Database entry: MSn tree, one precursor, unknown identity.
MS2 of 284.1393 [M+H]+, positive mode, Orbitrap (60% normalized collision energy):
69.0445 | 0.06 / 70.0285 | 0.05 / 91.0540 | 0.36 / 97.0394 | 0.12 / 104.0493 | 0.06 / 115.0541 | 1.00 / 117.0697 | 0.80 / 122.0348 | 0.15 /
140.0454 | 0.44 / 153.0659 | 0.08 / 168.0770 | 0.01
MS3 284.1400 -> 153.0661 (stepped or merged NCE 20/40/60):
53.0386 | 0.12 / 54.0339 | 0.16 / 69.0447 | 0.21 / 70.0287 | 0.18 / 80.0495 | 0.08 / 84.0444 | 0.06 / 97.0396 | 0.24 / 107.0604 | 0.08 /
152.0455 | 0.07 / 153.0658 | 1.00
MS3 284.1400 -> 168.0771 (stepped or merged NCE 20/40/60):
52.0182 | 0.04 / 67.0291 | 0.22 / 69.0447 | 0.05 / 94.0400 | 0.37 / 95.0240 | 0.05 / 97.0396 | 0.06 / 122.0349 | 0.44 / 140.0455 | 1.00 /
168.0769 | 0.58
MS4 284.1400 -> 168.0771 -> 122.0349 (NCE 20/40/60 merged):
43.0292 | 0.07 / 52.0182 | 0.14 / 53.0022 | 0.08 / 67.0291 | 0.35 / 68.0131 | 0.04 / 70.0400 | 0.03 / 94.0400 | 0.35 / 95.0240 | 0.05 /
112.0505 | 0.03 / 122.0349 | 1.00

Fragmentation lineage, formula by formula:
C16H18N3O2+ -(C9H9N)-> C7H9N2O2+
C16H18N3O2+ -(C9H8)-> C7H10N3O2+ -(C2H6O)-> C5H4N3O+
What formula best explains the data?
C16H17N3O2
Structure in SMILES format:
CCOC(=O)c1cnc(NC2(c3ccccc3)CC2)nc1
